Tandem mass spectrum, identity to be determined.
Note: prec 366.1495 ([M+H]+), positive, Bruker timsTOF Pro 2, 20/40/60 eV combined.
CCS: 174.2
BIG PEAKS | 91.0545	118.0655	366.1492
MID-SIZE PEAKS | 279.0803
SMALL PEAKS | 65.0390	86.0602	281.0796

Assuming [M+H]+, what neutral mass results? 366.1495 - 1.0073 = 365.1422 Da.
Exam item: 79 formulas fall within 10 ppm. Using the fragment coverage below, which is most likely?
C18H19N7S -0.1 ppm, 99%
C10H23N9O2S2 +1.7 ppm, 99%
C25H19NO2 +1.8 ppm, 99%
C17H23N3O4S +3.6 ppm, 99%
C20H20ClN5 +4.1 ppm, 99%
No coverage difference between C17H23N3O4S and C18H19N7S was observed; formula = C17H23N3O4S (+3.6 ppm, RDBE 8).
Fragment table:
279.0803 C13H15N2O3S+, loss of morpholine (C4H9NO)
118.0655 C8H8N+, loss of C9H16N2O4S
91.0545 C7H7+, loss of C10H17N3O4S; benzyl/tropylium
Product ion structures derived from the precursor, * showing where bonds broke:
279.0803 *Cc1ccc(CNS(=O)(=O)c2c(C)noc2C)cc1
118.0655 *Cc1ccc(CN*)cc1
Name: 3,5-dimethyl-N-({4-[(morpholin-4-yl)methyl]phenyl}methyl)-1,2-oxazole-4-sulfonamide; Formula: C17H23N3O4S; SMILES: Cc1noc(C)c1S(=O)(=O)NCc1ccc(CN2CCOCC2)cc1
